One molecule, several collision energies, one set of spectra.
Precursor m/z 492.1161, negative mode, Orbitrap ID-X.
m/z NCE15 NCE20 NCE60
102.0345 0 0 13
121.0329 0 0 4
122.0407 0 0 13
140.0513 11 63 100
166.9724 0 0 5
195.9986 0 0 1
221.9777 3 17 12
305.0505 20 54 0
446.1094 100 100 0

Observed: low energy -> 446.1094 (C22H22ClFN3O2S-) base peak; high energy -> 140.0513 (C7H7FNO-) base peak.
Adduct: [M+HCOO]-
Formula: C22H23ClFN3O2S
Smiles: CC(C)(C)c1nc(-c2cccc(Cl)c2)c(CNC(=O)Nc2ccc(CO)c(F)c2)s1
